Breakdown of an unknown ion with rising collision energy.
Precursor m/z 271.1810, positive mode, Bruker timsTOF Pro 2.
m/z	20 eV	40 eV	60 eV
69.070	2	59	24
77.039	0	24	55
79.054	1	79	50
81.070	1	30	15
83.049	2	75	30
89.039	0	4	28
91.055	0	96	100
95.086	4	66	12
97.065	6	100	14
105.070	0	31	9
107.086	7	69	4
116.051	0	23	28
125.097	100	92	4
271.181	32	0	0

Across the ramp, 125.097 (C8H13O+) is the base peak at the low end and 91.055 (C7H7+) at the high end.
1. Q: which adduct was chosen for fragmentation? [M+H]+
2. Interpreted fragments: 125.097 C8H13O+; 116.051 C8H6N+; 107.086 C8H11+; 105.070 C8H9+; 97.065 C6H9O+; 95.086 C7H11+; 91.055 C7H7+; 89.039 C7H5+
3. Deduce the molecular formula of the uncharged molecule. C17H22N2O
4. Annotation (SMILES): CN(Cc1ccc(C#N)cc1)C1C2CCOC2C1(C)C
